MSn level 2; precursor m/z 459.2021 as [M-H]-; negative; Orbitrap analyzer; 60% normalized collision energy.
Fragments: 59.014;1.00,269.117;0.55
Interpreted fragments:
269.117 C17H17O3-; 59.014 C2H3O2-
From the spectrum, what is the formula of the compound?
C25H32O8
RDBE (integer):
10
Which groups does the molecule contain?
ester; ketone; phenol; methoxy; benzene ring
Give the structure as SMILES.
COC(=O)C1(C)CCC(OC(C)=O)C2(C)c3c(O)cc(C(C)C)cc3C(=O)C(OC(C)=O)C12
